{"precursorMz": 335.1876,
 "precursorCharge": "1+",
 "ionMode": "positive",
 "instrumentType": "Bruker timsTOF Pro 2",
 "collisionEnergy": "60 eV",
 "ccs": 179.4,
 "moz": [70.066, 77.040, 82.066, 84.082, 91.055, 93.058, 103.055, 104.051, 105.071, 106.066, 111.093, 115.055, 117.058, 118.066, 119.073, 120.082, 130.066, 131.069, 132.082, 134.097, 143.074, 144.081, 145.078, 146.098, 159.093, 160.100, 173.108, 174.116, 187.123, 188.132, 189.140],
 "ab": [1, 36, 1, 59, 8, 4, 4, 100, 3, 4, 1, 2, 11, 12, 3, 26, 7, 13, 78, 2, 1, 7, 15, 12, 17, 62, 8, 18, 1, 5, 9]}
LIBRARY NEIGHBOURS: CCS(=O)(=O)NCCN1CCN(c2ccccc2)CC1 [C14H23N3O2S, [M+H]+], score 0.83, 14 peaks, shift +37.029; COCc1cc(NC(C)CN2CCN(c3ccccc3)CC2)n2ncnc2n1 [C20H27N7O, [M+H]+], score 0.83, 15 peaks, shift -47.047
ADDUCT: [M+H]+
FORMULA: C20H22N4O
PRECURSOR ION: C20H23N4O+
DIAGNOSTIC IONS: 77.040 = phenyl
SMILES: CC(c1nc(-c2ccccc2)no1)N1CCN(c2ccccc2)CC1
